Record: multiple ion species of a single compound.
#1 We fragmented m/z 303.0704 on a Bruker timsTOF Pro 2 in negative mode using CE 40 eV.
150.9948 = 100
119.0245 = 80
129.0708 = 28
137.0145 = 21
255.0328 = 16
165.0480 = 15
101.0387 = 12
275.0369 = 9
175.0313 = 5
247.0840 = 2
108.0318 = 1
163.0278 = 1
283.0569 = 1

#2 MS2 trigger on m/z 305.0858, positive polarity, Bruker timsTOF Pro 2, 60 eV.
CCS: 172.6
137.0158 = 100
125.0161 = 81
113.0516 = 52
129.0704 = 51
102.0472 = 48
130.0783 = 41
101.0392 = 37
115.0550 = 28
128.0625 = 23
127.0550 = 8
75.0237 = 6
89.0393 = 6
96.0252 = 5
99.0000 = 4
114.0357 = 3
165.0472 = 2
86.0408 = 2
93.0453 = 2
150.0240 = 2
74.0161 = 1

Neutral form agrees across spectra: 304.0777 from 303.0704 as [M-H]-; 304.0785 from 305.0858 as [M+H]+.
- Suggest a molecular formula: C16H14ClFN2O
- Which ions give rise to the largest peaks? from the [M-H]- precursor, 255.0328 C14H8ClN2O-; 165.0480 C10H10Cl-; 150.9948 C8H4ClO-; 129.0708 C10H9-; 119.0245 C6H3N2O-
- Compound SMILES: n1ccc(NC(=O)C2(c3ccc(Cl)cc3)CCC2)c(F)c1
